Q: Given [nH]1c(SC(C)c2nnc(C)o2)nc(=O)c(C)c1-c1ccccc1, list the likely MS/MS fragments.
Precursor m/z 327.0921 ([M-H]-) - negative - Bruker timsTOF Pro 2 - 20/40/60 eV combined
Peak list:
327.0925	52
269.0625	3
268.0548	3
257.0753	7
243.0602	8
217.0442	100
216.0358	8
215.0285	8
83.0251	2
